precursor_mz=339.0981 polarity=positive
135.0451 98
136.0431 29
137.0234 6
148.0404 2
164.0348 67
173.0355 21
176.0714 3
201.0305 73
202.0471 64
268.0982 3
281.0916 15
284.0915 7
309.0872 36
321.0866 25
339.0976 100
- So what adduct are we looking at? [M+H]+
- Provide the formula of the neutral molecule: C18H14N2O5
- Annotate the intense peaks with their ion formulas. 309.0872 C17H13N2O4+; 201.0305 C10H5N2O3+; 164.0348 C8H6NO3+
- Loss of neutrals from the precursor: CH2O (formaldehyde) to 309.0872
- What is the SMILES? COc1ccccc1-c1cc(C(=O)Nc2ccc3c(c2)OCO3)no1
- MS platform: Bruker timsTOF Pro 2
- Which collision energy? 20 eV
- CCS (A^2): 172.7
